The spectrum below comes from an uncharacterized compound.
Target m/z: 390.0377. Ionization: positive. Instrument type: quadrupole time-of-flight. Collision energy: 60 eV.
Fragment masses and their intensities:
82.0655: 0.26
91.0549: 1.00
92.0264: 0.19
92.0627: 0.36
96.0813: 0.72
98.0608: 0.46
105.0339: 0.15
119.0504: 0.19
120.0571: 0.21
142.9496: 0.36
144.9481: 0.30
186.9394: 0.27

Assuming [M+H]+, subtracting the adduct gives 390.0377 - 1.0073 = 389.0304 Da for the neutral.
Allowing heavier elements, C15H20BrNO4S fits at +2.0 ppm (RDBE 6).
Candidate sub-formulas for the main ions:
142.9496 C5H4Br+, loss of C10H17NO4S
120.0571 C8H8O+, loss of C7H13BrNO3S
119.0504 C8H7O+, loss of C7H14BrNO3S
98.0608 C5H8NO+, loss of C10H13BrO3S
96.0813 C6H10N+, loss of C9H11BrO4S
92.0627 C7H8+, loss of C8H13BrNO4S
92.0264 C6H4O+, loss of C9H17BrNO3S
91.0549 C7H7+, loss of C8H14BrNO4S
82.0655 C5H8N+, loss of C10H13BrO4S
Structure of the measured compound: 8-(3-bromo-4-ethoxybenzenesulfonyl)-5-oxa-8-azaspiro[3.5]nonane, C15H20BrNO4S, CCOc1ccc(S(=O)(=O)N2CCOC3(CCC3)C2)cc1Br.
